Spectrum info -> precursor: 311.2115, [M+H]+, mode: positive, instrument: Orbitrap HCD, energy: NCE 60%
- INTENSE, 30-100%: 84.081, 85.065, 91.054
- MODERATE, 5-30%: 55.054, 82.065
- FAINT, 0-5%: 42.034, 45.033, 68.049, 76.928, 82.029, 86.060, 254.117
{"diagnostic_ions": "91.054 = benzyl/tropylium, 84.081 = tetrahydropyridinium (piperidine type)", "formula": "C20H26N2O", "rdbe": "9", "smiles": "COC1CNCCC1N(Cc1ccccc1)Cc1ccccc1"}
